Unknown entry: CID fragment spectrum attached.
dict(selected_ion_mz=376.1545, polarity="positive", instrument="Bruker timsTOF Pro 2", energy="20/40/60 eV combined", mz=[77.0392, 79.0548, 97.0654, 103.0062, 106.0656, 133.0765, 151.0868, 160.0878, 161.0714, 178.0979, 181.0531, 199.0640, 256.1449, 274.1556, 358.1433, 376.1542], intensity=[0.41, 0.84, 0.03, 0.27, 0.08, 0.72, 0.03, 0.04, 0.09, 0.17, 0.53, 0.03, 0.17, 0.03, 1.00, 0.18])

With [M+H]+ as the ion type, we get M = 376.1545 - 1.0073 = 375.1472.
Mass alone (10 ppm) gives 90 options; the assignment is C18H22ClN5O2, error +2.7 ppm, RDBE 10.
The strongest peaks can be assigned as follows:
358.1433 C18H21ClN5O+, loss of water (H2O)
181.0531 C9H10ClN2+, loss of C9H13N3O2
178.0979 C9H12N3O+, loss of C9H11ClN2O
133.0765 C8H9N2+, loss of C10H14ClN3O2
103.0062 C3H4ClN2+, loss of C15H19N3O2
79.0548 C6H7+, loss of C12H16ClN5O2
77.0392 C6H5+, loss of C12H18ClN5O2
Correct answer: O=C(NC1CC(Cn2cc(Cl)cn2)CC1O)c1cnc2c(n1)CCCC2 with formula C18H22ClN5O2
